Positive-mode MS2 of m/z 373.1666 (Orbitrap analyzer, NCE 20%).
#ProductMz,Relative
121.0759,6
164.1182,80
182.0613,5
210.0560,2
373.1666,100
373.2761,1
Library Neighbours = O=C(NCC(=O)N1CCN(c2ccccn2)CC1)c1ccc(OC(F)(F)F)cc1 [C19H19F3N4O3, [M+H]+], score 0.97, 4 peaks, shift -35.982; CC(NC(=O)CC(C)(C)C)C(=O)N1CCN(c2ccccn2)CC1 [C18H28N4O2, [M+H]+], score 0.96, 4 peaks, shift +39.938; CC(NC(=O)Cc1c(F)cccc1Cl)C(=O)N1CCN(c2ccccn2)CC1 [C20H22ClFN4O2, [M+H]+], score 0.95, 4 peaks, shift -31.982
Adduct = [M+H]+
Neutral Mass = 372.1598
Candidate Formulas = C15H25F4N2O2P (+0.9 ppm), C19H21FN4O3 (-1.2 ppm), C9H22ClF5N8 (+4.6 ppm); 42 CHNOPSFCl formulas within 5 ppm
Formula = C19H21FN4O3
Fragments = 182.0613 C9H9FNO2+, 164.1182 C9H14N3+, 121.0759 C7H9N2+
Rdbe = 11
Groups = amide, benzene ring, pyridine, piperazine, aryl fluoride
Smiles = c1cc(OCC(=O)NCC(=O)N2CCN(c3ccccn3)CC2)ccc1F
Name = 2-(4-FLUOROPHENOXY)-N-{2-OXO-2-[4-(PYRIDIN-2-YL)PIPERAZIN-1-YL]ETHYL}ACETAMIDE
